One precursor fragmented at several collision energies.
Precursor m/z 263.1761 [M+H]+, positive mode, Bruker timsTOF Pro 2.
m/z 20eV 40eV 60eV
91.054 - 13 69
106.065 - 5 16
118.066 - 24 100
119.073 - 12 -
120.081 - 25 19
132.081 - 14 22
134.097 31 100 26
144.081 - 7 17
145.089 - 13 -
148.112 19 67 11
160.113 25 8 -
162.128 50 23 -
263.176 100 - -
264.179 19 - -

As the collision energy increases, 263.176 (C15H23N2O2+) gives way to 118.066 (C8H8N+) as the dominant ion.
Chemical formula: C15H22N2O2. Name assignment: 4-(1,3-dimethyl-2,3,4,5-tetrahydro-1H-1,4-benzodiazepin-4-yl)butanoic acid. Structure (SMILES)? CC1CN(C)c2ccccc2CN1CCCC(=O)O.
